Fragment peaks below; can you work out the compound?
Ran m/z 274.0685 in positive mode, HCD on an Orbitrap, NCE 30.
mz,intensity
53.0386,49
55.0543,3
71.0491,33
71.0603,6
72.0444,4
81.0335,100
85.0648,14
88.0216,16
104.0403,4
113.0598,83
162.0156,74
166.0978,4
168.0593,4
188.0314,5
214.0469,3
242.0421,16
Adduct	[M+H]+
Formula	C10H15N3O2S2
Smiles	COC(=O)C(Sc1nnc(N(C)C)s1)C1CC1
